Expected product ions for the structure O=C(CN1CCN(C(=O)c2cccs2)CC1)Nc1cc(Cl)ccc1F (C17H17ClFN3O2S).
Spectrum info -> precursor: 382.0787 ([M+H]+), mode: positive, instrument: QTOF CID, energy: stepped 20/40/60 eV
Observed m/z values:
82.995 (3, C4H3S+), 99.092 (8, C5H11N2+), 110.990 (100, C5H3OS+), 154.032 (6, C7H8NOS+), 180.048 (3, C9H10NOS+), 209.075 (24, C10H13N2OS+), 382.080 (20, C17H18ClFN3O2S+)
